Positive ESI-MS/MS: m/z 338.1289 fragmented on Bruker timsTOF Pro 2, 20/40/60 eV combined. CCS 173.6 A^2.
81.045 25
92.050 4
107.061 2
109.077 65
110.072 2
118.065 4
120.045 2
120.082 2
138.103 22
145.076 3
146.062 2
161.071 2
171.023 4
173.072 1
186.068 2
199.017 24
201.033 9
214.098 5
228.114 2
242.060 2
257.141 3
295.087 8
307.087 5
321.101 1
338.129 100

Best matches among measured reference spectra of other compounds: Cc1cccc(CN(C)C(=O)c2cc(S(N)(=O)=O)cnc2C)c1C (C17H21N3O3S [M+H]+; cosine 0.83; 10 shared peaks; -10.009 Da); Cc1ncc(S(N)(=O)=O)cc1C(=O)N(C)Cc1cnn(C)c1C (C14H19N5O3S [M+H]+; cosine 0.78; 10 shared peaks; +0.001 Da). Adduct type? [M+H]+. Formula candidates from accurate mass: C14H17ClFN7 (-0.5 ppm), C14H19N5O3S (+2.3 ppm), C11H17F6N3O2 (-2.6 ppm), C17H21FNO3P (-8.0 ppm); 63 CHNOPSFCl formulas within 10 ppm. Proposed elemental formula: C14H19N5O3S. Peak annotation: 201.033 C7H9N2O3S+, 199.017 C7H7N2O3S+, 138.103 C7H12N3+, 109.077 C6H9N2+, 81.045 C4H5N2+. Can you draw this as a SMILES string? CCn1cc(CN(C)C(=O)c2cc(S(N)(=O)=O)cnc2C)cn1. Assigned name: N-[(1-ethyl-1H-pyrazol-4-yl)methyl]-N,2-dimethyl-5-sulfamoylpyridine-3-carboxamide.
